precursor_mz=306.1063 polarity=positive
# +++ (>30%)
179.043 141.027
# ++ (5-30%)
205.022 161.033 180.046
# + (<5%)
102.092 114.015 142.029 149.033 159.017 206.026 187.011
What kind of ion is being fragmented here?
[M+H]+
Possible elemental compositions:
C12H14F3N3O3 (+1.0 ppm), C10H19N5O2S2 (+3.3 ppm), C14H21ClFNOS (-8.6 ppm), C11H20N3O3PS (+8.9 ppm); 43 CHNOPSFCl formulas within 10 ppm
MolecularFormula:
C12H14F3N3O3
Peak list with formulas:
205.022 C7H4F3N2O2+, 179.043 C6H6F3N2O+, 161.033 C6H4F3N2+, 114.015 C5H2F2N+, 102.092 C5H12NO+
Identify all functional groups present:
urea; pyridine; trifluoromethyl
SMILES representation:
O=C(NCC1CCOC1)Nc1cc(C(F)(F)F)c[nH]c1=O
Which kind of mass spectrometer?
Bruker timsTOF Pro 2
Energy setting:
20/40/60 eV combined
Collision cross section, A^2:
162.1
